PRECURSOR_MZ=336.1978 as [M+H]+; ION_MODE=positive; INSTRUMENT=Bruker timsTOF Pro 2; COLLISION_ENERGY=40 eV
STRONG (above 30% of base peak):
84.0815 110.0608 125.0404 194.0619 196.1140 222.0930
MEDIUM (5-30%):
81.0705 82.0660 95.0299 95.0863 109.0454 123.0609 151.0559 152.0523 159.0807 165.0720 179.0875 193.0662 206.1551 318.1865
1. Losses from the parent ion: H2O (water) to 318.1865
2. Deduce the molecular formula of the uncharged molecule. C19H26FNO3
3. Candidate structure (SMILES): O=C(CC1CCCCC1O)N1CCC(Oc2ccccc2F)CC1
4. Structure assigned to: 1-[4-(2-fluorophenoxy)piperidin-1-yl]-2-[(1S,2R)-2-hydroxycyclohexyl]ethan-1-one
